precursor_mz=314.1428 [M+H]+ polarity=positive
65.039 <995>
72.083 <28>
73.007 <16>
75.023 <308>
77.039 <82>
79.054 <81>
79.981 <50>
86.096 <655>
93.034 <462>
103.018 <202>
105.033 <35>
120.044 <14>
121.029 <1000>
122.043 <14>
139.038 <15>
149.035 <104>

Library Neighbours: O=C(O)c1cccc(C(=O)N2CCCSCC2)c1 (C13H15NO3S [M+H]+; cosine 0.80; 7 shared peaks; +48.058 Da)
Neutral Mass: 313.1348
Formula: C15H23NO4S
Fragments: 121.029 C7H5O2+, 93.034 C6H5O+, 86.096 C5H12N+, 75.023 C6H3+, 65.039 C5H5+
Diagnostic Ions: 105.033 = benzoyl; 77.039 = phenyl
Smiles: CC(C)CN(CC(C)C)S(=O)(=O)c1ccc(C(=O)O)cc1
Instrument: Bruker timsTOF Pro 2
Collision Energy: 60 eV
Ccs: 169.8
